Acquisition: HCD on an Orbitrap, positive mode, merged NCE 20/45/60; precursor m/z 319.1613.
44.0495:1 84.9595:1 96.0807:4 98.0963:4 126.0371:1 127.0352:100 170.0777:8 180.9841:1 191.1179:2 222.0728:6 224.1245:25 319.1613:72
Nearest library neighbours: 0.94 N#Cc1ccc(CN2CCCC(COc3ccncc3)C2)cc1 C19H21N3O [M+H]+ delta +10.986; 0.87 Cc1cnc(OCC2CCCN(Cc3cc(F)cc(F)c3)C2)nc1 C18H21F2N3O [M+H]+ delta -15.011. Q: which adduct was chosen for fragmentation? [M+H]+. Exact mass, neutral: 318.1544. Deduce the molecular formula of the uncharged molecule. C18H20F2N2O. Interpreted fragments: 224.1245 C13H16F2N+; 170.0777 C9H10F2N+; 127.0352 C7H5F2+; 98.0963 C6H12N+; 96.0807 C6H10N+. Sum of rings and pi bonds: 9. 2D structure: Fc1cccc(F)c1CN1CCCC(COc2ccncc2)C1.
